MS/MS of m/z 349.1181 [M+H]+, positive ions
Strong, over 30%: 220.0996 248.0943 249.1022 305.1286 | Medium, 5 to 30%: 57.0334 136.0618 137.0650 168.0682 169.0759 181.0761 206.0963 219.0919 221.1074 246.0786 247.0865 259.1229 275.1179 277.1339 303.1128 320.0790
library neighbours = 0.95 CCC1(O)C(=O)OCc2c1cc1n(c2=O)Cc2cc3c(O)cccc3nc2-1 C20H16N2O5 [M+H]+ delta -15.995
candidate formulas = C20H16N2O4 (-0.5 ppm), C13H21F4O4P (-1.5 ppm), C10H18Cl2N10 (+4.4 ppm), C20H19ClF2O (+4.5 ppm); 48 CHNOPSFCl formulas within 5 ppm
formula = C20H16N2O4
fragments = 305.1286 C19H17N2O2+, 277.1339 C18H17N2O+, 249.1022 C16H13N2O+, 248.0943 C16H12N2O+, 246.0786 C16H10N2O+, 221.1074 C15H13N2+, 220.0996 C15H12N2+, 57.0334 C3H5O+
class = Alkaloids and derivatives / Camptothecins
np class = Alkaloids > Tryptophan alkaloids
smiles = CCC1(O)C(=O)OCc2c1cc1n(c2=O)Cc2cc3ccccc3nc2-1
name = camptothecin
instrument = Orbitrap ID-X
collision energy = NCE 45%
